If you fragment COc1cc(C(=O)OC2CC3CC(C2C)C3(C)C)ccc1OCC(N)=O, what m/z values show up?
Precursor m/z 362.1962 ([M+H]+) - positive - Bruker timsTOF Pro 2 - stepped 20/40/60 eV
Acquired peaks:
"M/Z","int","Ion"
"79.0543","19","C6H7+"
"81.0698","99","C6H9+"
"95.0860","27","C7H11+"
"137.1329","34","C10H17+"
"149.0239","13","C8H5O3+"
"153.0549","13","C8H9O3+"
"165.0188","35","C8H5O4+"
"166.0265","70",""
"181.0499","40","C9H9O4+"
"226.0714","16","C10H12NO5+"
"317.1751","100","C19H25O4+"
"362.1973","41","C20H28NO5+"
Ion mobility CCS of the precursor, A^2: 202.5
